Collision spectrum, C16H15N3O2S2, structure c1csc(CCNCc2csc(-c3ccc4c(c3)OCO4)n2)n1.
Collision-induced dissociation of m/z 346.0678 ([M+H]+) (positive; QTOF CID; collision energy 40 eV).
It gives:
mass	220.0247	218.0273	188.0165	148.0397	112.0222	100.0222	70.9953
norm. int.	6	100	3	14	9	11	7
Ion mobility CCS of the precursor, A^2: 182.8
